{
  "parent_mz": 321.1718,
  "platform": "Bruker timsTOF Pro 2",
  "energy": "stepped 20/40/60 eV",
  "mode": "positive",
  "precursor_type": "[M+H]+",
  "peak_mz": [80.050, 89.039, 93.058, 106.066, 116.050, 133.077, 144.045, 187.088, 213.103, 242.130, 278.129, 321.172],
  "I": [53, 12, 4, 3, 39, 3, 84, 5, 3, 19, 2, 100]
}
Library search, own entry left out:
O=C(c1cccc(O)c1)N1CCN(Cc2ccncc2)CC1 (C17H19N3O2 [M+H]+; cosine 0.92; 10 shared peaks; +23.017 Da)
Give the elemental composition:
C19H20N4O
Give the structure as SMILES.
Cc1cc(C#N)ccc1C(=O)N1CCN(Cc2ccncc2)CC1
Annotated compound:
3-methyl-4-{4-[(pyridin-4-yl)methyl]piperazine-1-carbonyl}benzonitrile
